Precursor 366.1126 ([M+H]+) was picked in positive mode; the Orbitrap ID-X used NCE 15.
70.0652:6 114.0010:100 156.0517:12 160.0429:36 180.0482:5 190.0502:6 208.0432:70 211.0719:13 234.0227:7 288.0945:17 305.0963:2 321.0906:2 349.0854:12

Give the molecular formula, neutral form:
C16H19N3O5S
Main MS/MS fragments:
349.0854 C16H17N2O5S+, 288.0945 C15H16N2O2S+, 234.0227 C11H8NO3S+, 211.0719 C9H11N2O4+, 208.0432 C10H10NO2S+, 160.0429 C6H10NO2S+, 114.0010 C4H4NOS+, 70.0652 C4H8N+
What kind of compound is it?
Beta lactams
Structural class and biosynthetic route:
Amino acids and Peptides / β-lactams / Penicillins
Give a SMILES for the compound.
CC1(C)SC2C(NC(=O)C(N)c3ccc(O)cc3)C(=O)N2C1C(=O)O
Identity:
amoxicillin
Taxa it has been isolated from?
Podophyllum peltatum, Arundo donax
